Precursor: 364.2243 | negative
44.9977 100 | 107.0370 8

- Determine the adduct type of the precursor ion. [M+HCOO]-
- What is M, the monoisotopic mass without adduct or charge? 319.2260
- Formulas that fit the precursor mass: C18H29N3O2 (+0.4 ppm), C11H29N9S (-1.8 ppm), C13H30ClN7 (+3.1 ppm), C15H30FN3O3 (-3.2 ppm); 5 CHNOPSFCl formulas within 5 ppm
- Formula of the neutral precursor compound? C18H29N3O2
- What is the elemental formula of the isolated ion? C19H30N3O4-
- Peak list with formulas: 107.0370 C6H5NO-
- Translate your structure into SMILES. CCCCOc1ccc(NC(=O)NCC2CCN(C)CC2)cc1
- Instrument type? Orbitrap ID-X
- Energy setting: 60% (normalized)
